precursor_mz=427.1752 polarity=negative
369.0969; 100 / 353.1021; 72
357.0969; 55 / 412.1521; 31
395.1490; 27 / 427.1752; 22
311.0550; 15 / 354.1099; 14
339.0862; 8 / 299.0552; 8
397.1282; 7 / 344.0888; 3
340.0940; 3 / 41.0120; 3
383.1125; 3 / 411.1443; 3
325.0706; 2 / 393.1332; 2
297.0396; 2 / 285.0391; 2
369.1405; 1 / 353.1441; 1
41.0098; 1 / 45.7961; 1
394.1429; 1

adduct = [M-H]-
formula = C24H28O7
neutral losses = CH3 (a methyl radical) to 412.1521; CH4O (methanol) to 395.1490
rdbe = 11
class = Benzopyrans
np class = Shikimates and Phenylpropanoids / Xanthones
smiles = COc1c(O)cc2oc3cc(O)c(CCC(C)(C)O)c(O)c3c(=O)c2c1CC=C(C)C
name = Cratoxylone
main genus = Garcinia
instrument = Orbitrap ID-X
collision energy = NCE 45%
